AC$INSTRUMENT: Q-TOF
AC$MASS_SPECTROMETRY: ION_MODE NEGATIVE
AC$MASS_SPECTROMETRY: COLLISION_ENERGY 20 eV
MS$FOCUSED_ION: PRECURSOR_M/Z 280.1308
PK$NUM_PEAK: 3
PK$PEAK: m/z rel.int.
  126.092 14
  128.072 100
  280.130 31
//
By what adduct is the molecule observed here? [M-H]-. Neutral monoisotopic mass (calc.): 281.1376. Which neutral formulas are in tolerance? C13H19N3O4 (+1.9 ppm), C10H20FN3O5 (-2.2 ppm), C11H21F2N3OS (+2.6 ppm), C12H24ClNO4 (-4.7 ppm), C13H19F4NO (-7.8 ppm); 16 CHNOPSFCl formulas within 10 ppm. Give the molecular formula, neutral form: C13H19N3O4. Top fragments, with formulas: 128.072 C6H10NO2-; 126.092 C7H12NO-. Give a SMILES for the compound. Cc1noc(CCCC(=O)N2CCCCC2C(=O)O)n1.
